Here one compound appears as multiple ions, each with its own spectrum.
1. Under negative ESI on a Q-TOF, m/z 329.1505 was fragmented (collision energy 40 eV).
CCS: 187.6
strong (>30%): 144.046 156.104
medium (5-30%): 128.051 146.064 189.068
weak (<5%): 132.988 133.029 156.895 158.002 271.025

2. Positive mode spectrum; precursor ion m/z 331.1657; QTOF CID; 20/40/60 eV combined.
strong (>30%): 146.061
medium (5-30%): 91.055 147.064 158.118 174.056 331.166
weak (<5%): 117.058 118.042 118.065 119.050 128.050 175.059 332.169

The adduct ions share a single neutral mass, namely 330.1578 from 329.1505 as [M-H]-, 330.1584 from 331.1657 as [M+H]+.
Neutral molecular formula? C18H22N2O4. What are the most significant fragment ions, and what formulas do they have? from the [M+H]+ precursor, 174.056 C10H8NO2+, 158.118 C8H16NO2+, 146.061 C9H8NO+, 119.050 C8H7O+, 91.055 C7H7+. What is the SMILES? O=C(O)CCC1CCN(C(=O)CN2Cc3ccccc3C2=O)CC1.
